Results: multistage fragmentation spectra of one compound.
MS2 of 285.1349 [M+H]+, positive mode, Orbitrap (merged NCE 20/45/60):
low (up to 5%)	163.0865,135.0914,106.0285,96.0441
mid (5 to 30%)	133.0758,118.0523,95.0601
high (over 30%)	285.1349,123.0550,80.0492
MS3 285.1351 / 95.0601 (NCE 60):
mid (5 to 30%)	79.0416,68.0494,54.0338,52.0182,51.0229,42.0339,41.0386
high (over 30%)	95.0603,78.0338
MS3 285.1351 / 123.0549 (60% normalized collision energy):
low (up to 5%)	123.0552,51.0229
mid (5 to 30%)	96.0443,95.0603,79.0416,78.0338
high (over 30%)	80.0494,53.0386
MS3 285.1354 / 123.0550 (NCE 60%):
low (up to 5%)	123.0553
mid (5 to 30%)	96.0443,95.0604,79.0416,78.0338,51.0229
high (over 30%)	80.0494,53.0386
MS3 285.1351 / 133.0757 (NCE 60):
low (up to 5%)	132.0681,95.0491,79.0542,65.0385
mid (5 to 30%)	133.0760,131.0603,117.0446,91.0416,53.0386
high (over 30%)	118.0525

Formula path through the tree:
C15H17N4O2+, minus C10H10N2O2 gives C5H7N2+
C15H17N4O2+, minus C9H10N2O gives C6H7N2O+
C15H17N4O2+, minus C9H10N2O gives C6H7N2O+
C15H17N4O2+, minus C7H8N2O2 gives C8H9N2+
Formula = C15H16N4O2
Smiles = O=C(NC1(c2ncccn2)CCOCC1)c1ccncc1
